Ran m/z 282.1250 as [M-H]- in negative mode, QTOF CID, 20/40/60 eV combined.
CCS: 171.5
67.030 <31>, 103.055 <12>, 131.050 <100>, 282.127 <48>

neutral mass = 283.1321
formula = C16H17N3O2
rdbe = 10
smiles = Cc1c(C(=O)NC(C)Cn2ccnc2)oc2ccccc12
